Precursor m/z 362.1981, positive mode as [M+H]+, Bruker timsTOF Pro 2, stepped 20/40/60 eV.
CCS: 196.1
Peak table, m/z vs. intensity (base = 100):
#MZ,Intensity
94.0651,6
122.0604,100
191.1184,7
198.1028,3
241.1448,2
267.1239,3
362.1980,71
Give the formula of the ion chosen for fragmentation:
C21H24N5O+
Which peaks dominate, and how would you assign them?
198.1028 C12H12N3+, 191.1184 C11H15N2O+, 122.0604 C7H8NO+, 94.0651 C6H8N+
Loss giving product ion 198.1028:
C9H12N2O
Composition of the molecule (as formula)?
C21H23N5O
Substructures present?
amide; aniline nitrogen; benzene ring; piperazine; pyrimidine
Identified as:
4-[4-(1,5-dimethyl-1H-pyrrole-2-carbonyl)piperazin-1-yl]-2-phenylpyrimidine
Enter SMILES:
Cc1ccc(C(=O)N2CCN(c3ccnc(-c4ccccc4)n3)CC2)n1C
